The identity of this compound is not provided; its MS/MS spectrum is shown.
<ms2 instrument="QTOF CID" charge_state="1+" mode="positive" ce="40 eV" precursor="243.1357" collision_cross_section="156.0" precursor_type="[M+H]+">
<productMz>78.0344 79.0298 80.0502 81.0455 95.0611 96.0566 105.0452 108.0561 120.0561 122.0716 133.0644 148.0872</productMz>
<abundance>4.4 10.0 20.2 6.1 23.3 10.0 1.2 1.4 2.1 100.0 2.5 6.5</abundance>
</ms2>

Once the [M+H]+ adduct is accounted for, M = 243.1357 - 1.0073 = 242.1284 Da.
Of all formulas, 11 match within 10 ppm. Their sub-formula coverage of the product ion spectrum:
C12H14N6 +1.8 ppm, 100%
C9H15FN6O -2.9 ppm, 100%
C11H19ClN4 -5.8 ppm, 93%
Rather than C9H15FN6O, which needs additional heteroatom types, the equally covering C12H14N6 is selected (+1.8 ppm, RDBE 9).
Fragment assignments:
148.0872 C8H10N3+, loss of C4H5N3
122.0716 C6H8N3+, loss of C6H7N3
96.0566 C4H6N3+, loss of C8H9N3
81.0455 C4H5N2+, loss of C8H10N4
79.0298 C4H3N2+, loss of C8H12N4
Record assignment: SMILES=c1cnc(N2CCN(c3ccnnc3)CC2)nc1; formula=C12H14N6
